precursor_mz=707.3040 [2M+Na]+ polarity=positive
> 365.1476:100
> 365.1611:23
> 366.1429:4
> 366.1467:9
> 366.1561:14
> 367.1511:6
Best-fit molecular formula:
C19H22N2O4
Instrument:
Bruker timsTOF Pro 2
CE:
20 eV
Collision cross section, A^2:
267.4
